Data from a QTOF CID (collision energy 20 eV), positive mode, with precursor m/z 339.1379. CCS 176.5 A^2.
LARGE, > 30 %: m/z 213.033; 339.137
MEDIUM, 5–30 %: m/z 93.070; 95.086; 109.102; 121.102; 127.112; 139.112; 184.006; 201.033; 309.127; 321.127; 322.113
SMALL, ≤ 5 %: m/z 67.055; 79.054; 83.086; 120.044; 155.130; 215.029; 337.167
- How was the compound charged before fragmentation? [M+H]+
- Deduce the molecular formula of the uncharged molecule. C16H22N2O4S
- Proposed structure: CC1N(S(=O)(=O)c2cccc(C(N)=O)c2)CCC12CCOCC2
- What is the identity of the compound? 3-({1-methyl-8-oxa-2-azaspiro[4.5]decan-2-yl}sulfonyl)benzamide
